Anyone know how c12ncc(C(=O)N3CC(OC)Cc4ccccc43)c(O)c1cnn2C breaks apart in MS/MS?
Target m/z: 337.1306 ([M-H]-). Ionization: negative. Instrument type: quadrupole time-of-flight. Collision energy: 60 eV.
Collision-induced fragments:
91.030	6
118.040	21
119.025	8
119.048	10
128.050	100
130.066	25
131.012	19
133.028	30
146.035	51
147.043	70
148.051	19
216.057	20
Collision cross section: 178.6
